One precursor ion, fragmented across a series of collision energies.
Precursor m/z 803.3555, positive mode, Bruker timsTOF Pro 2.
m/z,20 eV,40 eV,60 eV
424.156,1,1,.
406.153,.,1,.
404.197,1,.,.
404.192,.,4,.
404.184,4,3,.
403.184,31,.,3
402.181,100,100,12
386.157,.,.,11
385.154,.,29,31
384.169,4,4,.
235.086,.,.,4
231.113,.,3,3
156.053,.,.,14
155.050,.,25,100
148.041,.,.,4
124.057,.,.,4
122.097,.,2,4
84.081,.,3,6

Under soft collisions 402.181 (C24H24N3O3+) leads; under hard collisions 155.050 (C11H7O+) leads.
- By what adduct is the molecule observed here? [2M+H]+
- For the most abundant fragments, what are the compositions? 402.181 C24H24N3O3+; 385.154 C24H21N2O3+; 155.050 C11H7O+
- Which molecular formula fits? C24H23N3O3
- Please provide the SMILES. NC(=O)c1ccc(C(=O)N2CCCC(NC(=O)c3ccc4ccccc4c3)C2)cc1
